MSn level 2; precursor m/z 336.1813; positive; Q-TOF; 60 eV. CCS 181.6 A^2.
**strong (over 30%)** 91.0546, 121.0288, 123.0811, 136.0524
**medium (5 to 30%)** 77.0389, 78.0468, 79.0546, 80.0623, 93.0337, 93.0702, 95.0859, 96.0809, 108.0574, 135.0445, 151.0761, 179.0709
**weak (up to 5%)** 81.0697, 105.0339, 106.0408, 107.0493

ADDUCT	[M+H]+
FORMULA	C18H25NO5
GROUPS	carboxylic acid; amide; methoxy; benzene ring; piperidine
SMILES	COc1cc(C(=O)N2CCCC(CCC(=O)O)C2)cc(OC)c1C
NAME	3-[1-(3,5-dimethoxy-4-methylbenzoyl)piperidin-3-yl]propanoic acid
